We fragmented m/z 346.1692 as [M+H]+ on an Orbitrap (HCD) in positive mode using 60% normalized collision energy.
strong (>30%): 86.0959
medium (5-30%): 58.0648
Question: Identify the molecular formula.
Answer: C17H23N5OS
Question: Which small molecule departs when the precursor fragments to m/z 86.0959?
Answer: C12H12N4OS
Question: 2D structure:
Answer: CCC(Oc1ccccc1)c1nn2c(CN(CC)CC)nnc2s1
